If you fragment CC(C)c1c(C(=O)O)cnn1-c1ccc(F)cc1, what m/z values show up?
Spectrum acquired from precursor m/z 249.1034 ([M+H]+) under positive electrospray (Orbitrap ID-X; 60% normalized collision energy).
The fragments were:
41.039 = 22
43.054 = 20
109.045 = 100
113.040 = 22
122.040 = 65
123.035 = 22
134.040 = 30
136.056 = 49
162.035 = 20
163.067 = 38
189.046 = 39
189.082 = 17
